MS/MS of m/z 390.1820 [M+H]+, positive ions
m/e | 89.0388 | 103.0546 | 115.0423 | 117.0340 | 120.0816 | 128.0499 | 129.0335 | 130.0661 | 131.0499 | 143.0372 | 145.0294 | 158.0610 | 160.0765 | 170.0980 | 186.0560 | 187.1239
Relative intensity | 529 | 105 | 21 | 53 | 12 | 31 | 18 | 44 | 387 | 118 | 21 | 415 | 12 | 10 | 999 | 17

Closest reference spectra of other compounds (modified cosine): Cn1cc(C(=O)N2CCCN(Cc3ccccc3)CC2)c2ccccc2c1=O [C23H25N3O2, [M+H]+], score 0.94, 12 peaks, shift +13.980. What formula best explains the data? C23H23N3O3. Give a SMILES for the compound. C1(=O)CCCN1CC(NC(=O)c1cn(C)c(=O)c2ccccc12)c1ccccc1. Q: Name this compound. 2-methyl-1-oxo-N-[2-(2-oxopyrrolidin-1-yl)-1-phenylethyl]-1,2-dihydroisoquinoline-4-carboxamide. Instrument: Bruker timsTOF Pro 2. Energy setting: 60 eV. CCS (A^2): 195.8.
